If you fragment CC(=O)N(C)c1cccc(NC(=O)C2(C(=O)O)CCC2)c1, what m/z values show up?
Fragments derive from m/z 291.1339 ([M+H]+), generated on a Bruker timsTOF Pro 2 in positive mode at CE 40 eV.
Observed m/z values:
BIG PEAKS (30-100%) at m/z 203.0822 [C11H11N2O2+],188.0588 [C10H8N2O2+],123.0925 [C7H11N2+].
MID-SIZE PEAKS (5-30%) at m/z 159.0925 [C10H11N2+],175.0876 [C10H11N2O+],149.0732 [C8H9N2O+],172.1001 [C11H12N2+],165.1028 [C9H13N2O+],185.0716 [C11H9N2O+],187.1239 [C12H15N2+],146.0604 [C9H8NO+],201.0664 [C11H9N2O2+].
